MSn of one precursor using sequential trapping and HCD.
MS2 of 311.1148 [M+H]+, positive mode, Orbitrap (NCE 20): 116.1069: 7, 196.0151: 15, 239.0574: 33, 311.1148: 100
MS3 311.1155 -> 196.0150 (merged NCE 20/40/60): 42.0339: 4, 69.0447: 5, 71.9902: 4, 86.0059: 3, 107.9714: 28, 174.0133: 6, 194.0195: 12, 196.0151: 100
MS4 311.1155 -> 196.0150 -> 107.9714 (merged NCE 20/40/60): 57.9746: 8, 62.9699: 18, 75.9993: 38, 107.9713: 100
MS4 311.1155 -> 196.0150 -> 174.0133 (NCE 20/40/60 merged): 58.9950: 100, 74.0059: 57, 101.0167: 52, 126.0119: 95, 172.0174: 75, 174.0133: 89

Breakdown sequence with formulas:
C11H18F3N4OS+ -(C6H13NO)-> C5H5F3N3S+
Question: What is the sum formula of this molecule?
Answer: C11H17F3N4OS
Question: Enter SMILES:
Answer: CC1(C)CN(CCNc2nc(C(F)(F)F)ns2)CCO1
